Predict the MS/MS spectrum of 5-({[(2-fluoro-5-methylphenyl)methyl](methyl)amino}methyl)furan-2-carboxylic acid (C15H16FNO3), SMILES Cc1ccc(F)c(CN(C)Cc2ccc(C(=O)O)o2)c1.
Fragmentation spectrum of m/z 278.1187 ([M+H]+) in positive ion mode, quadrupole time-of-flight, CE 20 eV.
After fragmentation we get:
{"msms": [[81.0337, 130, "C5H5O+"], [97.0289, 28, "C5H5O2+"], [123.0611, 588, "C8H8F+"], [125.0239, 999, "C6H5O3+"], [152.0874, 82, "C9H11FN+"], [154.0502, 33, "C7H8NO3+"], [154.1036, 47, "C9H13FN+"], [203.0868, 80, "C13H12FO+"], [278.1192, 243, "C15H17FNO3+"]]}
CCS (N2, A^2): 162.8
